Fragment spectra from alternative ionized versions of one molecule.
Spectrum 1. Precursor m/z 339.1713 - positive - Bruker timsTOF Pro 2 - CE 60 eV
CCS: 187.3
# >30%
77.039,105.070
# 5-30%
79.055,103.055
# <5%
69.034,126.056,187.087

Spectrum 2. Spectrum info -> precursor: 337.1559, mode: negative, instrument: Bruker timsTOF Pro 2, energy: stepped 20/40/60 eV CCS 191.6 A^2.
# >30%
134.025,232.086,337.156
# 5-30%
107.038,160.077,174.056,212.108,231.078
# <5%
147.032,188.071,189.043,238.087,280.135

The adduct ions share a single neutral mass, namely 338.1640 from 339.1713 as [M+H]+; 338.1632 from 337.1559 as [M-H]-.
From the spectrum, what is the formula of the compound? C20H22N2O3. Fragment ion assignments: from the [M-H]- precursor, 232.086 C12H12N2O3-; 231.078 C12H11N2O3-; 212.108 C14H14NO-; 134.025 C7H4NO2-; 107.038 C6H5NO-. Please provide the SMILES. CNC(=O)C1(C(=O)Nc2cccc(OCc3cccc(C)c3)c2)CC1.
